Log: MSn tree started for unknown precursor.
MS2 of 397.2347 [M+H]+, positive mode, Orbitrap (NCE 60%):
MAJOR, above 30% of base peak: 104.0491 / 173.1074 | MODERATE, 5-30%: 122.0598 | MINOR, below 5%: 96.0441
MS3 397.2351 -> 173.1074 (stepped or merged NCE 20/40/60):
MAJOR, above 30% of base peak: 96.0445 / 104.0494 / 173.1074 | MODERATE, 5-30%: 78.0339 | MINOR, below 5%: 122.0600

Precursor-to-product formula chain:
C21H29N6O2+ -(C10H16N4O2)-> C11H13N2+
{"formula": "C21H28N6O2", "smiles": "CC(C)c1nc(CNC2CCN(c3cc(=O)n(C)c(=O)n3C)C2)c2ccccn12"}
